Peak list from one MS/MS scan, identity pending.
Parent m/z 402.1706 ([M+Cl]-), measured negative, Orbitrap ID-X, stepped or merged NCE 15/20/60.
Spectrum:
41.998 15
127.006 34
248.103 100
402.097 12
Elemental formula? C20H25N5O2. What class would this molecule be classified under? Organoheterocyclic compounds > Quinolines and derivatives > Quinolones and derivatives. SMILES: O=c1ccc2cc(OCCCCc3nnnn3C3CCCCC3)ccc2[nH]1. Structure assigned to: 3,4-Dehydro Cilostazol.
